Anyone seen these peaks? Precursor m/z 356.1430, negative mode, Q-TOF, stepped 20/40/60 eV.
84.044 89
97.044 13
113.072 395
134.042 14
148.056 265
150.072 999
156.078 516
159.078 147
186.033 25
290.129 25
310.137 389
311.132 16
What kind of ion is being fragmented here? [M+HCOO]-. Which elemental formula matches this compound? C15H19F2N3O2. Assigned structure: CC(=O)NC1CN(C(=O)NCC(C)c2ccc(F)cc2F)C1.
